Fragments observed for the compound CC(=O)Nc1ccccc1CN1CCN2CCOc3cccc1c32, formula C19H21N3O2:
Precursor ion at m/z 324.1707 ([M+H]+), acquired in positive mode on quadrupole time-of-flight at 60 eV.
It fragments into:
mz,intensity,formula
106.0661,31,C7H8N+
145.0767,10,C9H9N2+
147.0562,29,C8H7N2O+
148.0657,11,C8H8N2O+
161.0717,100,C9H9N2O+
174.0794,5,C10H10N2O+
175.0871,60,C10H11N2O+
176.0947,84,C10H12N2O+
Ion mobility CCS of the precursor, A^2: 171.7
